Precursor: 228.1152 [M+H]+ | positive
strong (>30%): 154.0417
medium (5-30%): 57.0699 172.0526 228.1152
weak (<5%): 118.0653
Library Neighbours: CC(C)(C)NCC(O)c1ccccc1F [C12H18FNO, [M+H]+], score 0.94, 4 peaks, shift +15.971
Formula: C12H18ClNO
Fragments: 172.0526 C8H11ClNO+, 154.0417 C8H9ClN+, 57.0699 C4H9+
Class: Halobenzenes
Smiles: N(CC(O)c1ccccc1Cl)C(C)(C)C
Name: 2-(tert-butylamino)-1-(2-chlorophenyl)ethanol
Instrument: Orbitrap ID-X
Collision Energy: NCE 20
